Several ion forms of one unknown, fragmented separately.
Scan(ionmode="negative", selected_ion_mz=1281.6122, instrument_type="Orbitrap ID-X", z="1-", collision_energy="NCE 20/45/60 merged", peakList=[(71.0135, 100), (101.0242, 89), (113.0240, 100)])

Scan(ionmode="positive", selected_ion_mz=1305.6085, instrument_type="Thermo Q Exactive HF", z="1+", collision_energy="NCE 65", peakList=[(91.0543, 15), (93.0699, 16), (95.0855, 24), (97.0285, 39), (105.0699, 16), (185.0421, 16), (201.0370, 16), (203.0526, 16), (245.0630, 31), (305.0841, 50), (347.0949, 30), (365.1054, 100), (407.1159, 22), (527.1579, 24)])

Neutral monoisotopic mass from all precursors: 1282.6195 from 1281.6122 as [M-H]-; 1282.6193 from 1305.6085 as [M+Na]+.
Question: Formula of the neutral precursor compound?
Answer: C60H98O29
Question: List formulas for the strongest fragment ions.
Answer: from the [M+Na]+ precursor, 365.1054 C12H22NaO11+; 347.0949 C12H20NaO10+; 305.0841 C10H18NaO9+; 245.0630 C8H14NaO7+; 97.0285 C5H5O2+
Question: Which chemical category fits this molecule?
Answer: Terpene glycosides
Question: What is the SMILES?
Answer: CC1(C)CC2C3=CCC4C5(C)CCC(OC6OC(CO)C(O)C(OC7OC(CO)C(O)C(OC8OC(CO)C(O)C(OC9OC(COC%10OC(CO)C(O)C(O)C%10O)C(O)C(O)C9O)C8O)C7O)C6O)C(C)(C)C5CCC4(C)C3(C)CCC2(C(=O)O)CC1O
